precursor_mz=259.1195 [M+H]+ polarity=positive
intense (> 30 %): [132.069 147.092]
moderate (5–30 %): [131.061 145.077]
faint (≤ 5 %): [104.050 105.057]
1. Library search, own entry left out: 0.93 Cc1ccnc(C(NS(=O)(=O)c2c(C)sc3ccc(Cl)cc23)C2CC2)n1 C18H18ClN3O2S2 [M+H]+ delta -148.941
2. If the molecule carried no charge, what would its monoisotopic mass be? 258.1117
3. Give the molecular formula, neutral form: C13H14N4O2
4. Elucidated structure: Cc1ccnc(C(NC(=O)c2ccon2)C2CC2)n1
5. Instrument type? Bruker timsTOF Pro 2
6. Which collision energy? 20/40/60 eV combined
7. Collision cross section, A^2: 158.2
